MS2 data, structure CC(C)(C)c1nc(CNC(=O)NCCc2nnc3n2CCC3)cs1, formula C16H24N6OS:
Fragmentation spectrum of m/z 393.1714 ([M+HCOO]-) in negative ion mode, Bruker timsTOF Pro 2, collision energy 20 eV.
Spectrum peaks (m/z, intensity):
large (above 30% of base peak): [169.080 [C8H13N2S-] / 212.085 [C9H14N3OS-] / 347.165 [C16H23N6OS-] / 393.172]
medium (5-30%): [212.079]
